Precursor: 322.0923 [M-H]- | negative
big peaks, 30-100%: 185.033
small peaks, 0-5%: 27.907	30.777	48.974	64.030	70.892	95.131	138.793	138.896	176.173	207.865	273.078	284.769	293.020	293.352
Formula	C14H12F3N5O
Smiles	Cn1cc(NC(=O)Cn2c(C(F)(F)F)nc3ccccc32)cn1
Name	N-(1-methyl-1H-pyrazol-4-yl)-2-[2-(trifluoromethyl)-1H-1,3-benzodiazol-1-yl]acetamide
Instrument	Bruker timsTOF Pro 2
Collision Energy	60 eV
Ccs	181.5
